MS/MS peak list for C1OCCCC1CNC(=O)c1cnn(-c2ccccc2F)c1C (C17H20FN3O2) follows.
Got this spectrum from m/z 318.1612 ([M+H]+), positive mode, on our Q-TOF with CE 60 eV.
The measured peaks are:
tall, over 30%: [128.050 / 134.041 / 136.056 / 148.057 / 203.062]
medium, 5 to 30%: [95.030 / 101.039 / 151.067 / 155.061 / 160.044 / 174.059 / 175.067]
CCS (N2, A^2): 176.8
